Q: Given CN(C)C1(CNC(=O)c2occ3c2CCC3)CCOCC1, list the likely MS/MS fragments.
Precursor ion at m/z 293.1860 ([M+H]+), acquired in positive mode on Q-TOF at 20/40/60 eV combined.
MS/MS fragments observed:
77.039 (16); 79.054 (6); 97.065 (21); 135.045 (100); 152.071 (9); 218.118 (8); 248.128 (57); 293.186 (44)
Collision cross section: 171.5
